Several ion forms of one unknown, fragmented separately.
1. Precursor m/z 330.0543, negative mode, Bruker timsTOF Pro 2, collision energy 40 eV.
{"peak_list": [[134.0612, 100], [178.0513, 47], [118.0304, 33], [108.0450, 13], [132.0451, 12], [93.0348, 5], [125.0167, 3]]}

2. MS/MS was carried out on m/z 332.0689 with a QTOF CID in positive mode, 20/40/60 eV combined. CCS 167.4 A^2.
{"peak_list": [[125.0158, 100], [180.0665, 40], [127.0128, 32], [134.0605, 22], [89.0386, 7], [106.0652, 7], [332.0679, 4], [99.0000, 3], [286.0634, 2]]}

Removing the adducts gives 331.0616 from 330.0543 as [M-H]-; 331.0616 from 332.0689 as [M+H]+.
formula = C17H14ClNO4
fragments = from the [M-H]- precursor, 178.0513 C9H8NO3-, 134.0612 C8H8NO-, 132.0451 C8H6NO-, 118.0304 C7H4NO-, 108.0450 C6H6NO-
smiles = O=C(O)C1CN(C(=O)Cc2ccccc2Cl)c2ccccc2O1
name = 4-[2-(2-chlorophenyl)acetyl]-3,4-dihydro-2H-1,4-benzoxazine-2-carboxylic acid
